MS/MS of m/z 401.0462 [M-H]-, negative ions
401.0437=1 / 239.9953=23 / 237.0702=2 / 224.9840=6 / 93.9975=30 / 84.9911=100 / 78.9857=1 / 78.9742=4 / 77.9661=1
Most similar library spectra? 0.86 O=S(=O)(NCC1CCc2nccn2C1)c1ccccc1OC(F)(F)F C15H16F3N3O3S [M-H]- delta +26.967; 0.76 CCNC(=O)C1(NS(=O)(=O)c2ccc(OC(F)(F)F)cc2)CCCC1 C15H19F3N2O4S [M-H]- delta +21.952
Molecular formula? C13H17F3N2O5S2
Note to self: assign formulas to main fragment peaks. 239.9953 C7H5F3NO3S-; 224.9840 C7H4F3O3S-; 93.9975 CH4NO2S-; 84.9911 CF3O-; 78.9742 HNO2S-
Top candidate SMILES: CS(=O)(=O)NC1CCCN(S(=O)(=O)c2ccccc2OC(F)(F)F)C1
MS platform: Bruker timsTOF Pro 2
Collision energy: 40 eV
Collision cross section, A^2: 176.7
